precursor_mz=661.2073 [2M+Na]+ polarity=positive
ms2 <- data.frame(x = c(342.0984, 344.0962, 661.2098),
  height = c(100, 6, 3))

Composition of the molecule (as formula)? C16H18ClN3O2
Which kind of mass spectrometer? Bruker timsTOF Pro 2
CE: 20 eV
CCS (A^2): 262.9
